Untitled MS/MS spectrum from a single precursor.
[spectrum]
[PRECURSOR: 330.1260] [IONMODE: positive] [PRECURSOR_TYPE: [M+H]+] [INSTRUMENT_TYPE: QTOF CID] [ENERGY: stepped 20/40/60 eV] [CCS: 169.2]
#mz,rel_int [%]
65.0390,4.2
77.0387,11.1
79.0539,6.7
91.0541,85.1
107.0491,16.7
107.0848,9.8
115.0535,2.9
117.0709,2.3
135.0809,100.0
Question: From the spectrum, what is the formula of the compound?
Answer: C17H19N3O2S
Question: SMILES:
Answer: CCOc1ccccc1CSCCn1nc2ccccn2c1=O
Question: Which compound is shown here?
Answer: 2-(2-{[(2-ethoxyphenyl)methyl]sulfanyl}ethyl)-2H,3H-[1,2,4]triazolo[4,3-a]pyridin-3-one
